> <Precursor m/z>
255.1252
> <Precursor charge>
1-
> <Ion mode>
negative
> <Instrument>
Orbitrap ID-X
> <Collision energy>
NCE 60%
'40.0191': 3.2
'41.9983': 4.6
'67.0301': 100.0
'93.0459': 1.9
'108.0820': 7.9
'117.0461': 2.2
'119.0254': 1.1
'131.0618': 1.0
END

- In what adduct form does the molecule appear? [M-H]-
- Formula: C14H16N4O
- What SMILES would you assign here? O=C(Nc1ccncc1)c1ccnn1C1CCCC1
